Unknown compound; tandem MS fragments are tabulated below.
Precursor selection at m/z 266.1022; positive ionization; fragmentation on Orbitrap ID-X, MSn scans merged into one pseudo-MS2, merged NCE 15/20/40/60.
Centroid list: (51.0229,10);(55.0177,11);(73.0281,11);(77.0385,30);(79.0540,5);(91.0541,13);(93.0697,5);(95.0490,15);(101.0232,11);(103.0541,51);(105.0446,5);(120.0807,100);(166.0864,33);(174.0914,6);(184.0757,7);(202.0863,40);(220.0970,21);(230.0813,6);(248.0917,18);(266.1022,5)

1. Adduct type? [M+H]+
2. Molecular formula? C13H15NO5
3. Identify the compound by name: Succinic acid L-phenylalanine
4. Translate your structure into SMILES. O=C(O)CCC(=O)NC(Cc1ccccc1)C(=O)O
